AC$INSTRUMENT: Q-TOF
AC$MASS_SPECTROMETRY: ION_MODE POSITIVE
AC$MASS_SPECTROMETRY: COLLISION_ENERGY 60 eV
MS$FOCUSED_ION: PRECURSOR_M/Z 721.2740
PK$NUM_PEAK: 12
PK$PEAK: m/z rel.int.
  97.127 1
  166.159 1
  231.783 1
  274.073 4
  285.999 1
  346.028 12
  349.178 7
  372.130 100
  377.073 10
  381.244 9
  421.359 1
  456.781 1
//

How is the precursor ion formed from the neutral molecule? [2M+Na]+
Neutral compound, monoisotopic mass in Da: 349.1426
Best-fit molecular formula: C20H19N3O3
